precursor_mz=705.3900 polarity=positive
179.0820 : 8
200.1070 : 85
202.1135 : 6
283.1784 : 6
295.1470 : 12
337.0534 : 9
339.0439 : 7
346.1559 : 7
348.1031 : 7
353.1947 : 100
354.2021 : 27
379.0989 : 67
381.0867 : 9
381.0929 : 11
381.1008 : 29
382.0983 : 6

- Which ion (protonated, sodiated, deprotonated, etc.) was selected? [2M+H]+
- Molecular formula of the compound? C20H24N4O2
- What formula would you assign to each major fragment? 200.1070 C13H14NO+
- Structure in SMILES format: CC(C)Cn1ccc2c(C(=O)N3CCCCC3c3ncon3)cccc21
- Instrument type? Bruker timsTOF Pro 2
- Collision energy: 20/40/60 eV combined
- CCS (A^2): 257.7
